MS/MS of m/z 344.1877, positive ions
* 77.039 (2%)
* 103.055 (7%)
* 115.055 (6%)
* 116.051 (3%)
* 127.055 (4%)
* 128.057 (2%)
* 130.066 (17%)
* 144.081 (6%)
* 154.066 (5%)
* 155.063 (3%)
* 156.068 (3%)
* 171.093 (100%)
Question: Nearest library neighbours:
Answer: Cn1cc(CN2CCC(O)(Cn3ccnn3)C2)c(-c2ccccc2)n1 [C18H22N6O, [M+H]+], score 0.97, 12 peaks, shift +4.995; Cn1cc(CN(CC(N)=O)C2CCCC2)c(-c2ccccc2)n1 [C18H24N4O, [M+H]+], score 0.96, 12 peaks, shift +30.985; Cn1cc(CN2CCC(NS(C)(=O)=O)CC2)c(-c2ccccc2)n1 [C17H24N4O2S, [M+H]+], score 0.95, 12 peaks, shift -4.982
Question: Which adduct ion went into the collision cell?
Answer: [M+H]+
Question: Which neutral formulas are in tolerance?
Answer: C11H30N5O3PS (-0.8 ppm), C21H21N5 (+2.1 ppm), C18H25N5S (-7.7 ppm), C12H29N3O6S (+7.9 ppm); 37 CHNOPSFCl formulas within 10 ppm
Question: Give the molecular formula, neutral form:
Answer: C21H21N5
Question: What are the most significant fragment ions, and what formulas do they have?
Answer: 171.093 C11H11N2+, 154.066 C11H8N+
Question: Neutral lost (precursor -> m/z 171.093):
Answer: C10H11N3
Question: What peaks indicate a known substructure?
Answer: 77.039 = phenyl
Question: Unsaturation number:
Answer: 14
Question: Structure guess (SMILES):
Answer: Cn1cc(CNCc2cc(-c3ccccc3)[nH]n2)c(-c2ccccc2)n1
Question: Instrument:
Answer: Bruker timsTOF Pro 2
Question: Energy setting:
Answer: stepped 20/40/60 eV
Question: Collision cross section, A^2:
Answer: 191.3
